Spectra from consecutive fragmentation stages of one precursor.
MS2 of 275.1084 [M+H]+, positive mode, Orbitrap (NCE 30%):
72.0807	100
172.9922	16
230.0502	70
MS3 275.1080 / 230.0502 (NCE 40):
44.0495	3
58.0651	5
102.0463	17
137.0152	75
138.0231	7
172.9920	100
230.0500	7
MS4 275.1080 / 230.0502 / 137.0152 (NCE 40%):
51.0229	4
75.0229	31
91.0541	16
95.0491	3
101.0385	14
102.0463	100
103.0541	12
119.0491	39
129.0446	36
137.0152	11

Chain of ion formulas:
C13H21Cl2N2+, minus C2H7N gives C11H14Cl2N+, minus C3H8ClN gives C8H6Cl+
Q: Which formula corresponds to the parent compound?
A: C13H20Cl2N2
Q: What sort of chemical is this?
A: Benzenoids > Benzene and substituted derivatives > Phenethylamines
Q: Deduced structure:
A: CN(C)CCN(C)CCc1ccc(Cl)c(Cl)c1
